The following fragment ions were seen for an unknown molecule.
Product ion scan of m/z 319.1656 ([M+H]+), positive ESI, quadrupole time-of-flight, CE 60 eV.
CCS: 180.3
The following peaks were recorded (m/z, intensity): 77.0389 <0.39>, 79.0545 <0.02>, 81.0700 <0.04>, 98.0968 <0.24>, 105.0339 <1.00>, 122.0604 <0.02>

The [M+H]+ assignment implies a neutral mass of 319.1656 - 1.0073 = 318.1583 Da.
33 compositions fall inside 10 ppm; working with C17H22N2O4 (+1.2 ppm; RDBE 8).
What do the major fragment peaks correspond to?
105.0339 C7H5O+, loss of C10H18N2O3; benzoyl
98.0968 C6H12N+, loss of C11H11NO4
81.0700 C6H9+, loss of C11H14N2O4
77.0389 C6H5+, loss of C11H18N2O4; phenyl
Cleavage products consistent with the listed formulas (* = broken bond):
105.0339 *C(=O)c1ccccc1
98.0968 *NC1(*)CCCCC1
81.0700 *C1(*)CCCCC1
77.0389 *c1ccccc1
Answer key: 1-[3-(phenylformamido)propanamido]cyclohexane-1-carboxylic acid (C17H22N2O4); SMILES O=C(CCNC(=O)c1ccccc1)NC1(C(=O)O)CCCCC1
